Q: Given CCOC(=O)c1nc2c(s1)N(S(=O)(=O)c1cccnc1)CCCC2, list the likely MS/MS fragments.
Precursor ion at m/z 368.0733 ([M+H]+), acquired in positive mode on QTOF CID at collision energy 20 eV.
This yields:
No.,mass,Int.,assignment
1,322.0320,100,C13H12N3O3S2+
2,368.0740,55,C15H18N3O4S2+
3,324.0290,11,
4,226.0775,6,C10H14N2O2S+
